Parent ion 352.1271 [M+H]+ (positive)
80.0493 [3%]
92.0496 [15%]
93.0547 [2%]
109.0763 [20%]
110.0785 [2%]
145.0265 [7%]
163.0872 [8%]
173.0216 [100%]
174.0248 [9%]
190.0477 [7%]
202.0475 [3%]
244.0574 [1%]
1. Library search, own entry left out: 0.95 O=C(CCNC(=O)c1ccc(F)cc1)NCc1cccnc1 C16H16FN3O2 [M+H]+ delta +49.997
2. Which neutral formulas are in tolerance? C17H16F3N3O2 (+1.0 ppm), C10H24F2N3O4PS (+1.4 ppm), C20H18FN3S (-2.1 ppm), C10H23ClFN3O7 (-2.9 ppm), C14H23ClFN3O2S (+4.2 ppm); 77 CHNOPSFCl formulas within 10 ppm
3. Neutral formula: C17H16F3N3O2
4. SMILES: O=C(CCNC(=O)c1ccc(C(F)(F)F)cc1)NCc1cccnc1
5. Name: N-[(pyridin-3-yl)methyl]-3-{[4-(trifluoromethyl)phenyl]formamido}propanamide
6. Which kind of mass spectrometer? Bruker timsTOF Pro 2
7. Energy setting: 40 eV
8. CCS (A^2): 174.9
